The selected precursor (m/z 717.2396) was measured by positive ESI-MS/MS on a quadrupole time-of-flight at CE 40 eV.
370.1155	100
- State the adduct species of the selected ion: [2M+Na]+
- What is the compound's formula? C15H17F4N3O2
